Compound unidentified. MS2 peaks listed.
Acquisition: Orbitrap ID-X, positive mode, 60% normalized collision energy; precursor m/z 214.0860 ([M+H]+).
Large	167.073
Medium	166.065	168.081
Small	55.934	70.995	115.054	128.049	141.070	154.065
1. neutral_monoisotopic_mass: 213.0790
2. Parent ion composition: C13H12NO2+
3. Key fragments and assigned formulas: 168.081 C12H10N+, 167.073 C12H9N+, 166.065 C12H8N+, 128.049 C9H6N+
4. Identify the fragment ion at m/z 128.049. C9H6N+
5. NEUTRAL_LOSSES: CH2O2 (formic acid (or H2O + CO)) to 168.081
6. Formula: C13H11NO2
7. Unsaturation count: 9
8. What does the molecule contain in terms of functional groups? carboxylic acid, benzene ring, pyridine
9. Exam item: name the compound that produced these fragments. 1-(isoquinolin-1-yl)cyclopropane-1-carboxylic acid
10. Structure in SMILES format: O=C(O)C1(c2nccc3ccccc23)CC1
